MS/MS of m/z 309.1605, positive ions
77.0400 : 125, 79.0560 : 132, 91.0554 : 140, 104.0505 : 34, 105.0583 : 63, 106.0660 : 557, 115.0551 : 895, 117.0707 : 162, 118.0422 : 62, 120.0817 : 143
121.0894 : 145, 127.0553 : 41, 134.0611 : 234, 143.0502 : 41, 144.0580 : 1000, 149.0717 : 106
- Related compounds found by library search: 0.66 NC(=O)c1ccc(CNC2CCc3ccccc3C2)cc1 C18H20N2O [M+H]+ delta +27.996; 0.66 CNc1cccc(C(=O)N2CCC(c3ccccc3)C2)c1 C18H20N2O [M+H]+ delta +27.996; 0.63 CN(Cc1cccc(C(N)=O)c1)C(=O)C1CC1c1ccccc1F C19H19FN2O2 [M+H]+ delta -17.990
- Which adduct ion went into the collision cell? [M+H]+
- Monoisotopic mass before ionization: 308.1525
- Formula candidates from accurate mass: C16H21FN2O3 (-1.3 ppm), C19H20N2O2 (+2.4 ppm), C14H21ClN6 (+5.2 ppm); 25 CHNOPSFCl formulas within 10 ppm
- Suggest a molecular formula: C19H20N2O2
- Which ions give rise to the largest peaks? 144.0580 C10H8O+, 134.0611 C8H8NO+, 121.0894 C8H11N+, 120.0817 C8H10N+, 117.0707 C9H9+, 115.0551 C9H7+, 106.0660 C7H8N+, 91.0554 C7H7+
- Can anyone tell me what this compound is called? N-[2-(1-benzofuran-2-yl)ethyl]-3-(dimethylamino)benzamide
- Proposed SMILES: c1(CCNC(=O)c2cccc(N(C)C)c2)cc2ccccc2o1
- Which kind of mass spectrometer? Bruker timsTOF Pro 2
- Which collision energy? 60 eV
- Collision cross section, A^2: 168.1
